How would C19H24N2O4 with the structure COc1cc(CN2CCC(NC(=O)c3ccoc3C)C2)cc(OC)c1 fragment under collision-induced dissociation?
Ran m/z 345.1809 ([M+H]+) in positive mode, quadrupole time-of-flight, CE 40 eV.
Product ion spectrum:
- large [>30%]: 151.0760 [C9H11O2+]
- medium [5-30%]: 121.0653 [C8H9O+] / 109.0289 [C6H5O2+] / 91.0547 [C7H7+]
- small [<5%]: 77.0386 [C6H5+]
